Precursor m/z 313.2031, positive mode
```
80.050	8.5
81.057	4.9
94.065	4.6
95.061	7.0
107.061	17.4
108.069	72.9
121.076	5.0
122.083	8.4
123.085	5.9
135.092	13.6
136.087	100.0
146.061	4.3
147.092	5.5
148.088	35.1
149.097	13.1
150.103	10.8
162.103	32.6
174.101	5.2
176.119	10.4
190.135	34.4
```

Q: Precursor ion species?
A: [M+H]+
Q: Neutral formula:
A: C18H24N4O
Q: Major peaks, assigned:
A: 148.088 C8H10N3+; 136.087 C7H10N3+; 108.069 C6H8N2+
Q: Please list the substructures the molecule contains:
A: methoxy, aniline nitrogen, benzene ring, piperidine, pyrimidine
Q: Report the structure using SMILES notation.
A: COc1cccc(NC2CCN(c3cc(C)nc(C)n3)CC2)c1
Q: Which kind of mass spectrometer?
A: Bruker timsTOF Pro 2
Q: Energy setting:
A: 60 eV
Q: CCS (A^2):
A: 186.4
